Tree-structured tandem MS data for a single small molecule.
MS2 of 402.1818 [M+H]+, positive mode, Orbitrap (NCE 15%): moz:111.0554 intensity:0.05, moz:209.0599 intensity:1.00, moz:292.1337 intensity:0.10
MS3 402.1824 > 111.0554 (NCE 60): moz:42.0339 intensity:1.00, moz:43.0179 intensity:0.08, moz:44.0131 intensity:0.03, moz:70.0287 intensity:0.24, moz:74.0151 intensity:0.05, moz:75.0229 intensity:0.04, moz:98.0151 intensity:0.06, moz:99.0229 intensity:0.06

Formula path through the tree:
C24H24N3O3+ -(C19H17NO2)-> C5H7N2O+
Suggest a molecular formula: C24H23N3O3
Structure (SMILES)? Cc1nccc(OC2CCN(C(=O)c3ccccc3C(=O)c3ccccc3)CC2)n1
